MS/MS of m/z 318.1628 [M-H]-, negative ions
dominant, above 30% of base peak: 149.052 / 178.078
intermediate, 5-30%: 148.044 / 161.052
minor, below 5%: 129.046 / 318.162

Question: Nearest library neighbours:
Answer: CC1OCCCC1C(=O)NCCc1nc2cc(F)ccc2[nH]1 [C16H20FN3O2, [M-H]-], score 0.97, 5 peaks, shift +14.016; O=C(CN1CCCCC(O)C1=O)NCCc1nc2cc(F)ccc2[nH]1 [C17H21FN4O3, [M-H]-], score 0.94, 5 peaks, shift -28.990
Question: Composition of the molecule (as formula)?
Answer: C17H22FN3O2
Question: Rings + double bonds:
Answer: 8
Question: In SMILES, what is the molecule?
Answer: c1c(F)ccc2[nH]c(CCNC(=O)C3CCOC(C)(C)C3)nc12
Question: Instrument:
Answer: Bruker timsTOF Pro 2
Question: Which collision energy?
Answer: 40 eV
Question: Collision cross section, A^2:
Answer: 178.6
